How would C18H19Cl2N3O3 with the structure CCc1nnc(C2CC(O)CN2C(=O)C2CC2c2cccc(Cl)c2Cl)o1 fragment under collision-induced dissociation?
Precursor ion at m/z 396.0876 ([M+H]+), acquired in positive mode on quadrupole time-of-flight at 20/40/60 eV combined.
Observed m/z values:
68.050 3
86.061 17
99.056 3
115.055 12
143.050 3
149.016 6
150.023 5
177.011 2
178.019 100
184.109 7
212.988 33
298.040 12
311.036 4
396.089 41
Ion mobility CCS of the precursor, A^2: 190.0
